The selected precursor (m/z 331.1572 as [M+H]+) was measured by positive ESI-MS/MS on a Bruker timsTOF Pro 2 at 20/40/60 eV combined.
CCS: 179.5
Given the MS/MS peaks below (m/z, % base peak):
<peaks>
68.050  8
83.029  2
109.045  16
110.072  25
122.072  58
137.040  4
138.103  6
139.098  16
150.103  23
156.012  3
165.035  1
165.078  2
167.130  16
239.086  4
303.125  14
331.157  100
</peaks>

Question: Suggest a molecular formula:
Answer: C17H19FN4O2
Question: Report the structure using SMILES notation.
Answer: Cn1c(CNC(=O)C2Cc3cccc(F)c3O2)nnc1C1CCC1
